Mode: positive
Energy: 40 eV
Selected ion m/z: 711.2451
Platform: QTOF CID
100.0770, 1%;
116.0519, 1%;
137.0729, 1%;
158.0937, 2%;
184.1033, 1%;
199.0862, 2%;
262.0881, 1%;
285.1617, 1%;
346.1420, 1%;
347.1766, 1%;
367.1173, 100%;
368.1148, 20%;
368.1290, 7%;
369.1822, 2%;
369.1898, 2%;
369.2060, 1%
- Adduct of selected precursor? [2M+Na]+
- Mass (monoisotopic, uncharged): 344.1273
- Which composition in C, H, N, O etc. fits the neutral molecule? C20H16N4O2
- Name: N-[(3-cyanophenyl)methyl]-N-(prop-2-en-1-yl)-5-(pyridin-4-yl)-1,2-oxazole-3-carboxamide
- SMILES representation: C=CCN(Cc1cccc(C#N)c1)C(=O)c1cc(-c2ccncc2)on1
